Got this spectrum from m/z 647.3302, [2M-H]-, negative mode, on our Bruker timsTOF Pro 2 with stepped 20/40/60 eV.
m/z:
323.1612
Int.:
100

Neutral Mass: 324.1685
Formula: C16H24N2O5
Fragments: 323.1612 C16H23N2O5-
Smiles: COc1ccc(C(=O)NCC(C)(O)CN2CCOCC2)c(O)c1
